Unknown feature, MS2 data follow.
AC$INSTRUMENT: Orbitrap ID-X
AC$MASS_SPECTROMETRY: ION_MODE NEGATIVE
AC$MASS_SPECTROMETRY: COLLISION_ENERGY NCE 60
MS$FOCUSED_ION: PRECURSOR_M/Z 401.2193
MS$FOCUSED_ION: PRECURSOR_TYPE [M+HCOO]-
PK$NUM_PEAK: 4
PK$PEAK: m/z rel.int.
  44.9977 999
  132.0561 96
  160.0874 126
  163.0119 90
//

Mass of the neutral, [M+HCOO]- basis: 401.2193 - 44.9982 = 356.2211 Da
For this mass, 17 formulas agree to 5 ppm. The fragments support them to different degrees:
C20H28N4O2 -0.4 ppm, 93%
C15H29ClN8 +2.0 ppm, 93%
C13H28N10S -2.3 ppm, 93%
C17H29FN4O3 -3.6 ppm, 93%
On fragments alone C20H28N4O2 and C15H29ClN8 are a draw. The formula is C20H28N4O2 (-0.4 ppm, RDBE 9).
Peak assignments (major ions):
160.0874 C9H10N3-, loss of C12H19NO4
132.0561 C7H6N3-, loss of C14H23NO4
Record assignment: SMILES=c12nc(C)c(C(=O)NC3CCC4(CCOCC4)CC3)cc1cnn2CC; formula=C20H28N4O2
